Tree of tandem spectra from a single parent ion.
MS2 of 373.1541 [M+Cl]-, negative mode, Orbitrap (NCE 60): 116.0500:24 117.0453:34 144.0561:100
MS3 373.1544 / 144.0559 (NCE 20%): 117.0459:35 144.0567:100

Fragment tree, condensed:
C18H22ClN6O-, minus C10H16ClN3O gives C8H6N3-
Give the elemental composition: C18H22N6O. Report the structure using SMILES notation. CC(C)c1cc(C(=O)NCCn2cc(-c3ccccc3)nn2)n(C)n1.
